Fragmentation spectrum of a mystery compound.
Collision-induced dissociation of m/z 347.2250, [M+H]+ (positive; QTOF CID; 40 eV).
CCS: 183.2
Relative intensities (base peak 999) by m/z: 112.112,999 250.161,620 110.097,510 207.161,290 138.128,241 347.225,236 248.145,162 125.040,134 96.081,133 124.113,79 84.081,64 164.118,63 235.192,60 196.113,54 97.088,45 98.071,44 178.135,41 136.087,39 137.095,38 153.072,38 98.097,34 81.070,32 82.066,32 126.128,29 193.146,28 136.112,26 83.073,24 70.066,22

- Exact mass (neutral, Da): 346.2169
- For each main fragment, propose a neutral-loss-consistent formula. 250.161 C15H21FNO+, 207.161 C11H19N4+, 138.128 C9H16N+, 112.112 C7H14N+, 110.097 C7H12N+
- Molecular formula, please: C19H27FN4O
- Anyone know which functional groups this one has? tertiary amine, benzene ring, piperidine, aryl fluoride
- What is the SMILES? C1CC(Cn2nc(C)nc2C)CN(CCCOc2ccc(F)cc2)C1
- Library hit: 3-[(3,5-dimethyl-1H-1,2,4-triazol-1-yl)methyl]-1-[3-(4-fluorophenoxy)propyl]piperidine
